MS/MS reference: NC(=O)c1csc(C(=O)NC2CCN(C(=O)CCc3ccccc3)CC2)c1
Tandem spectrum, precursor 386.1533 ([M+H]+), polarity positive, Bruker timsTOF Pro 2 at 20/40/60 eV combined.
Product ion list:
# Big peaks (over 30%)
386.1541 [C20H24N3O3S+] 254.0965 105.0704 [C8H9+] 84.0816 [C5H10N+] 153.9962 [C6H4NO2S+]
# Mid-size peaks (5 to 30%)
369.1276 [C20H21N2O3S+] 286.0537 91.0549 [C7H7+]
